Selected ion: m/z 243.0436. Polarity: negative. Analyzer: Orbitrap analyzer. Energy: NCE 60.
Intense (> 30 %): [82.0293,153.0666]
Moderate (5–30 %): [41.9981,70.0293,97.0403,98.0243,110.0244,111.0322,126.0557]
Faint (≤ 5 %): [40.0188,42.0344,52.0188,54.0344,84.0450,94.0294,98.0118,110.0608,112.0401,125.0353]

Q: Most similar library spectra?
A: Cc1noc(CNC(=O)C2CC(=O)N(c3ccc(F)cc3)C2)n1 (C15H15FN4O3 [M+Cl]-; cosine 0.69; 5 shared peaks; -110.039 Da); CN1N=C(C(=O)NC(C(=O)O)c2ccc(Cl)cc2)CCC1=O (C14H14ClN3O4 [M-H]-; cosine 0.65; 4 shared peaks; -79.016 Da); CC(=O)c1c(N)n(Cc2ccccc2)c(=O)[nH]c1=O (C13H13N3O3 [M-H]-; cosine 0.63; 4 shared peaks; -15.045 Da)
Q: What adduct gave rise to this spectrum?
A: [M-H]-
Q: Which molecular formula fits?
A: C9H12N2O4S
Q: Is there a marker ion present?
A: 41.9981 = cyanate
Q: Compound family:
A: Amino acids, peptides, and analogues
Q: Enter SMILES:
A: O=C1CCC(C(=O)N2CSCC2C(=O)O)N1
Q: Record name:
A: Pidotimod
